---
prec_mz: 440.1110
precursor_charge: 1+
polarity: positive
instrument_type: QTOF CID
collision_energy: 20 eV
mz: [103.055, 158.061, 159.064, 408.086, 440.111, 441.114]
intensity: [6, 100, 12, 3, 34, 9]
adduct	[M+H]+
formula	C22H21N3O3S2
fragments	158.061 C10H8NO+
smiles	COCCn1c(SCc2ncc(-c3ccccc3)o2)nc2sc3c(c2c1=O)CCC3
